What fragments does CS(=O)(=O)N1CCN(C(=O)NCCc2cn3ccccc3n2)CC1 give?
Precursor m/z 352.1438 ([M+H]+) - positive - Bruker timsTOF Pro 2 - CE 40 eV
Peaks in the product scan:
[132.0689 : 50 = C8H8N2+; 145.0765 : 266 = C9H9N2+; 188.0828 : 999 = C10H10N3O+]
CCS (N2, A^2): 171.8
